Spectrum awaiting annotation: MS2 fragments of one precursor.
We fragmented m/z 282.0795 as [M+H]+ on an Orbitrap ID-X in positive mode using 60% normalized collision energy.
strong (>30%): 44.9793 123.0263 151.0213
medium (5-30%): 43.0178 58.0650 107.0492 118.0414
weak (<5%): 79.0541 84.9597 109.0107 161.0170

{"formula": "C13H15NO4S", "groups": "carboxylic acid, amide, thioether, benzene ring", "smiles": "CC(C)(NC(=O)C1CSc2ccccc2O1)C(=O)O"}
